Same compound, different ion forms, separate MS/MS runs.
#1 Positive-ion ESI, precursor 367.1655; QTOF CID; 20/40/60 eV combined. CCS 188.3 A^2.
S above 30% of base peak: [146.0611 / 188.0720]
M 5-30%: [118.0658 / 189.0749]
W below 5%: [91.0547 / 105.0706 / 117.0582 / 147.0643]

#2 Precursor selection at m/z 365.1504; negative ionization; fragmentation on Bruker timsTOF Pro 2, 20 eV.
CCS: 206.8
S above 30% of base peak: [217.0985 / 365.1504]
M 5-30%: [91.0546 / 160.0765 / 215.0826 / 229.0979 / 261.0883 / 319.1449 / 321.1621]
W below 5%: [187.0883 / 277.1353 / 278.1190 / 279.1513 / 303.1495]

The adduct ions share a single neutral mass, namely 366.1582 from 367.1655 as [M+H]+; 366.1577 from 365.1504 as [M-H]-.
Formula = C21H22N2O4
Fragments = from the [M+H]+ precursor, 188.0720 C11H10NO2+, 146.0611 C9H8NO+, 118.0658 C8H8N+
Name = 2-[1-(1-acetyl-2,3-dihydro-1H-indol-5-yl)-N-(2-phenylethyl)formamido]acetic acid
Smiles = CC(=O)N1CCc2cc(C(=O)N(CCc3ccccc3)CC(=O)O)ccc21
